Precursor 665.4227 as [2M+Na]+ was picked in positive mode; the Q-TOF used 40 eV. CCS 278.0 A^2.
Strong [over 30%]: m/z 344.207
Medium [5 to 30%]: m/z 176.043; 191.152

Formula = C16H27N5O2
Smiles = COc1nn(C)cc1NC(=O)N1CCN(C2CCCCC2)CC1
Name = 4-cyclohexyl-N-(3-methoxy-1-methyl-1H-pyrazol-4-yl)piperazine-1-carboxamide
